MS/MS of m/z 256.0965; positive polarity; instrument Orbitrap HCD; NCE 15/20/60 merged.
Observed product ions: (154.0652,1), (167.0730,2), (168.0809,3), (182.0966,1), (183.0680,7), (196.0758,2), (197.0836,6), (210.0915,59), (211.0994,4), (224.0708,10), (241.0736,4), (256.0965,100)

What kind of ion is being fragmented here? [M+H]+. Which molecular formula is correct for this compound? C15H13NO3. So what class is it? 1-benzopyrans. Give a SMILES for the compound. CC(C(=O)O)c1ccc2c(c1)Cc1cccnc1O2. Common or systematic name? pranoprofen.
